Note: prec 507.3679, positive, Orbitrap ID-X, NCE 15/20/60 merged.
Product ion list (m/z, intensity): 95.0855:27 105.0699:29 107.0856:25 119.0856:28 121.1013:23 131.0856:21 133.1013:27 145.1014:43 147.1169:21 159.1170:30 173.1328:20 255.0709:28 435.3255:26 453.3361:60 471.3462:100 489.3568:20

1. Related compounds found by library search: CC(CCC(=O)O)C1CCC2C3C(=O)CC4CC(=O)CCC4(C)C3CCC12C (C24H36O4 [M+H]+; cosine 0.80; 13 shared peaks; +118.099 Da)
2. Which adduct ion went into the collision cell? [M+H]+
3. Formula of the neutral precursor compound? C30H50O6
4. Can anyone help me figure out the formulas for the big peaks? 471.3462 C30H47O4+, 453.3361 C30H45O3+, 145.1014 C11H13+
5. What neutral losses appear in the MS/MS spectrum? H4O2 (two waters) to 471.3462
6. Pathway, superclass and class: Terpenoids > Triterpenoids
7. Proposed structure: C1(O)C(O)C2(CO)C(O)CC3(C)C(=CCC4C5(C)CCC(O)C(C)(CO)C5CCC43C)C2CC1(C)C
8. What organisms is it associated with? Gymnema sylvestre, Camellia sasanqua, Camellia oleifera and 3 more
